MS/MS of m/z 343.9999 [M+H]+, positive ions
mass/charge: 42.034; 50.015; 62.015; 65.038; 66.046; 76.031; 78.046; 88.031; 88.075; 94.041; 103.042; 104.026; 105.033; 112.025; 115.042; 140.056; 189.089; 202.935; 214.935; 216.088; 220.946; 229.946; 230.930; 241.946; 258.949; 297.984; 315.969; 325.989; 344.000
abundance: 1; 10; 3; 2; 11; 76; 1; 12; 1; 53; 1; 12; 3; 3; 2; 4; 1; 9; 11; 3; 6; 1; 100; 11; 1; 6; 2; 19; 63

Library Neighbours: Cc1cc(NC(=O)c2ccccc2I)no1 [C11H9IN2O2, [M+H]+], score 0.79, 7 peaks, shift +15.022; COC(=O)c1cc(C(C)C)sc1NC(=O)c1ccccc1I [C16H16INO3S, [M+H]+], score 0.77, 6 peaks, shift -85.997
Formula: C10H10IN5O
Diagnostic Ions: 105.033 = benzoyl
Smiles: CCn1nnc(NC(=O)c2ccccc2I)n1
Name: N-(2-ethyl-2H-tetrazol-5-yl)-2-iodobenzamide
Instrument: Orbitrap ID-X, MSn scans merged into one pseudo-MS2
Collision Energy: NCE 20/30/40/60 merged
